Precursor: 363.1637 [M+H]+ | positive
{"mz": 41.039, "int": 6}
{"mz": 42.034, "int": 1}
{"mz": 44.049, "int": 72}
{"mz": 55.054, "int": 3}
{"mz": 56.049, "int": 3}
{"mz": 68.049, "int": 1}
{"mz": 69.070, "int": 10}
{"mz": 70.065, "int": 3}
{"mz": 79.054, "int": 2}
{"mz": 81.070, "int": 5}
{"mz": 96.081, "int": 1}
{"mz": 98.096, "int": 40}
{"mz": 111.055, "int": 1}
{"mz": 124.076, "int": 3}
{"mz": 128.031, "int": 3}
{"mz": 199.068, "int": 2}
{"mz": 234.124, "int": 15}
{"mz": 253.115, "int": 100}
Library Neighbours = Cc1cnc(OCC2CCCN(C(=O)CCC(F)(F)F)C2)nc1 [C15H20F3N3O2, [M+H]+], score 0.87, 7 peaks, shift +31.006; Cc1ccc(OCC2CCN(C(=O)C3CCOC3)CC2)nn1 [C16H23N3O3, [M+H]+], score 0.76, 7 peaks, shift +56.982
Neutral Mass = 362.1554
Candidate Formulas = C15H29F3O2S2 (+0.9 ppm), C18H20F2N4O2 (+2.7 ppm), C18H28F2OS2 (+4.0 ppm), C19H29Cl2FO (-4.2 ppm), C13H26F3N2O4P (-5.0 ppm); 40 CHNOPSFCl formulas within 5 ppm
Formula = C18H20F2N4O2
Fragments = 253.115 C13H15F2N2O+; 234.124 C12H16N3O2+; 98.096 C6H12N+; 81.070 C6H9+; 69.070 C5H9+; 56.049 C3H6N+; 44.049 C2H6N+; 41.039 C3H5+
Rdbe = 10
Smiles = Cc1cnc(OCC2CCCN(C(=O)Nc3c(F)cccc3F)C2)nc1
Name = N-(2,6-Difluorophenyl)-3-[(5-methylpyrimidin-2-yl)oxymethyl]piperidine-1-carboxamide
Instrument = Orbitrap ID-X, MSn scans merged into one pseudo-MS2
Collision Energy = stepped or merged NCE 15/20/40/60
